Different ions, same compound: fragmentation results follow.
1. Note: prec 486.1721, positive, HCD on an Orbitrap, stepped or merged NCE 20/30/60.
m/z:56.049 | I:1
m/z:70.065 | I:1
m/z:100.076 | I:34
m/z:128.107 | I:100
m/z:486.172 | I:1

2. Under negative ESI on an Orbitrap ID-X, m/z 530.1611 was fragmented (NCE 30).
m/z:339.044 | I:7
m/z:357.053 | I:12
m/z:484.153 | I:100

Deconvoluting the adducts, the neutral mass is 485.1648 from 486.1721 as [M+H]+; 485.1629 from 530.1611 as [M+HCOO]-.
What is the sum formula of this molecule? C24H25ClFN5O3
Identify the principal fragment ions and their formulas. from the [M+H]+ precursor, 128.107 C7H14NO+; 100.076 C5H10NO+
Can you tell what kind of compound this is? Organoheterocyclic compounds > Diazanaphthalenes > Benzodiazines
Assigned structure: C=CC(=O)Nc1cc2c(Nc3ccc(F)c(Cl)c3)ncnc2cc1OCCCN1CCOCC1
Give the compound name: Canertinib
